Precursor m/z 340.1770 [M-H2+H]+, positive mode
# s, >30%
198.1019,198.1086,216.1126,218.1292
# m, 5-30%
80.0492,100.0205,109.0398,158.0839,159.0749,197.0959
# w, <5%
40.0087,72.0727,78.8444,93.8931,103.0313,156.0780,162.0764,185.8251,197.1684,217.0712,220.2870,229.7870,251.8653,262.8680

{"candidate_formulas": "C18H23N5O2 (+0.6 ppm), C14H28FNO7 (+1.2 ppm), C13H23F4N5O (+4.4 ppm), C14H31NO6S (-5.4 ppm), C10H28ClN9S (-6.8 ppm); 30 CHNOPSFCl formulas within 10 ppm", "formula": "C18H23N5O2", "rdbe": "10", "smiles": "C1CC1Cc1noc(C23CCCC2CN(c2nccc(CO)n2)C3)n1", "instrument": "Bruker timsTOF Pro 2", "collision_energy": "40 eV", "ccs": "189.1"}
